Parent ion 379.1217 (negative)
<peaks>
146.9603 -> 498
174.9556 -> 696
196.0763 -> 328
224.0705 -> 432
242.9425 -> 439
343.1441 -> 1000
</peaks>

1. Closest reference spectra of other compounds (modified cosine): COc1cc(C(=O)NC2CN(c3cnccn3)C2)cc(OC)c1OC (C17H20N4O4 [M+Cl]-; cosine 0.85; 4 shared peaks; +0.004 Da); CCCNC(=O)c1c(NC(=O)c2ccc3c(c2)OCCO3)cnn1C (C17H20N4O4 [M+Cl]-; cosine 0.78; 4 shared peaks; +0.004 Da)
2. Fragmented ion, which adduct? [M+Cl]-
3. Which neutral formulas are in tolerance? C22H20N2O2 (-0.5 ppm), C17H20F4N2O (+3.3 ppm), C9H25ClN8O2S (+3.9 ppm); 31 CHNOPSFCl formulas within 5 ppm
4. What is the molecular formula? C22H20N2O2
5. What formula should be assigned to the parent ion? C22H20ClN2O2-
6. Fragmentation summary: 343.1441 C22H19N2O2-; 196.0763 C13H10NO-
7. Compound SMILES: Cc1ccccc1N1CC(C(=O)Nc2ccc3ccccc3c2)CC1=O
8. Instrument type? Orbitrap ID-X
9. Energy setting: stepped or merged NCE 15/20/60
